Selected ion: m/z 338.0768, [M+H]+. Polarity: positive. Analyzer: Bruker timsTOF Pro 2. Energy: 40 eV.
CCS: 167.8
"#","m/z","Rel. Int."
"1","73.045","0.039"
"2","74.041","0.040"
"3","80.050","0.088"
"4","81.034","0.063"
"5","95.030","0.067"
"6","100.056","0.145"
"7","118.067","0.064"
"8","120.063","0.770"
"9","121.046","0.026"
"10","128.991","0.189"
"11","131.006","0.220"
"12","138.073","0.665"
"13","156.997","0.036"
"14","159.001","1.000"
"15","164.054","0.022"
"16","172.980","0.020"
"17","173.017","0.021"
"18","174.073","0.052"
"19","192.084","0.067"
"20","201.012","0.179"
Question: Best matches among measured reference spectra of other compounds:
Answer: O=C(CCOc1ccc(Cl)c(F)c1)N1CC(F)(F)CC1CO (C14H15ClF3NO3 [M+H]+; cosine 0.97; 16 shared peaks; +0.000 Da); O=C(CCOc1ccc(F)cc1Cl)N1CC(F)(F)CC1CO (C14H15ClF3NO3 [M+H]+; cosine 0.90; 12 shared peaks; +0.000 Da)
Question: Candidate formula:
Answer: C14H15ClF3NO3
Question: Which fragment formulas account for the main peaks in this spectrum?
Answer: 138.073 C5H10F2NO+, 131.006 C6H5ClF+, 120.063 C5H8F2N+
Question: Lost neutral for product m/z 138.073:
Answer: C9H6ClFO2
Question: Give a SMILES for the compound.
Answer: c1cc(F)c(Cl)cc1OCCC(=O)N1CC(F)(F)CC1CO
